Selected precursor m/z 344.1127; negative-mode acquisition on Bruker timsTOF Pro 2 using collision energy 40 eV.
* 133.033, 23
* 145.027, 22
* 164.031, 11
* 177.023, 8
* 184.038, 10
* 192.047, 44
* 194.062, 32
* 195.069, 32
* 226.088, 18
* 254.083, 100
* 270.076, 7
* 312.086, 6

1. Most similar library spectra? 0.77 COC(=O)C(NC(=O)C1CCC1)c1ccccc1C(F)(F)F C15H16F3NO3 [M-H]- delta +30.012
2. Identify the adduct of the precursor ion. [M-H]-
3. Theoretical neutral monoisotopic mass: 345.1188
4. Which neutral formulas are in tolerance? C10H23N3O8S (-1.8 ppm), C16H18F3NO4 (+3.4 ppm), C22H19NOS (+3.6 ppm), C13H20ClF4N3O (-9.1 ppm), C13H18F2N5O2P (+9.7 ppm); 66 CHNOPSFCl formulas within 10 ppm
5. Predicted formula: C16H18F3NO4
6. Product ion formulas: 192.047 C10H7FNO2-, 164.031 C9H4F2N-, 145.027 C7H4F3-
7. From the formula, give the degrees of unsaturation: 7
8. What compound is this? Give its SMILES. COC(=O)C(NC(=O)C1CCOCC1)c1ccccc1C(F)(F)F
9. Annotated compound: methyl 2-[(oxan-4-yl)formamido]-2-[2-(trifluoromethyl)phenyl]acetate
